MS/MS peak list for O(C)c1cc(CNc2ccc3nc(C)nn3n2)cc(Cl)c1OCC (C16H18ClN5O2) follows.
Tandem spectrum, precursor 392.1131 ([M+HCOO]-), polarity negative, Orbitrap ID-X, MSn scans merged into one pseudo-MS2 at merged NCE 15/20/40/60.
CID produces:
MAJOR [>30%]: 133.0519 [C6H5N4-],346.1076 [C16H17ClN5O2-]
MODERATE [5-30%]: 44.9978,106.0408,166.9773,182.0011 [C8H5ClNO2-]
MINOR [<5%]: 64.0188
